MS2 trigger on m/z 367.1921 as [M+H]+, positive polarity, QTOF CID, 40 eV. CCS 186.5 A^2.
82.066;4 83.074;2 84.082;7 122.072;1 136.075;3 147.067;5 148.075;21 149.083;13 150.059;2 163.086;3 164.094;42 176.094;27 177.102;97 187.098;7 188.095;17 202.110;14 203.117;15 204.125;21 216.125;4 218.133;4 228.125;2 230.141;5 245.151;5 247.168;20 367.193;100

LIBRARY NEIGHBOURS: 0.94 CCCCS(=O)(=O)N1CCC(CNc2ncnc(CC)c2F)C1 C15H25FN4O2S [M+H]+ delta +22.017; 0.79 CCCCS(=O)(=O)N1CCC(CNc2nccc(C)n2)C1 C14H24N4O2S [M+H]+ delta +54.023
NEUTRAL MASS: 366.1838
FORMULA: C16H26N6O2S
PRECURSOR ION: C16H27N6O2S+
FRAGMENTS: 247.168 C12H19N6+; 204.125 C10H14N5+; 202.110 C10H12N5+; 176.094 C8H10N5+; 164.094 C7H10N5+
SMILES: CCCCS(=O)(=O)N1CCC(CNc2nc(C)nc3c2cnn3C)C1
